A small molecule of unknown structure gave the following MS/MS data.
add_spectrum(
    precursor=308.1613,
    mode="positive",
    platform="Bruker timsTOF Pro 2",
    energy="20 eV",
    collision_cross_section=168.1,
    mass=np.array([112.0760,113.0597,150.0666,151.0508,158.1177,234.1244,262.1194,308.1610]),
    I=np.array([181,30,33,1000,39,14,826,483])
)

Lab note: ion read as [M+H]+, so M = 308.1613 - 1.0073 = 307.1540 Da.
22 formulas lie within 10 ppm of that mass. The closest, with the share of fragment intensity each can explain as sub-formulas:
C12H22FN3O5 -1.1 ppm, 51%
C15H21N3O4 +2.7 ppm, 100%
C13H26NO5P -2.7 ppm, 51%
C10H22ClN7O2 +5.4 ppm, 51%
Note: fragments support C15H21N3O4 best. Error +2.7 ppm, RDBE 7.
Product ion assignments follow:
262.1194 C13H16N3O3+, loss of ethanol (C2H6O)
158.1177 C8H16NO2+, loss of C7H6N2O2
151.0508 C7H7N2O2+, loss of C8H15NO2
150.0666 C7H8N3O+, loss of C8H14O3
113.0597 C6H9O2+, loss of C9H13N3O2
112.0760 C6H10NO+, loss of C9H12N2O3
It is ethyl 1-(5,6-dimethyl-3-oxo-2,3-dihydropyridazine-4-carbonyl)piperidine-3-carboxylate, C15H21N3O4; SMILES string CCOC(=O)C1CCCN(C(=O)c2c(C)c(C)n[nH]c2=O)C1.
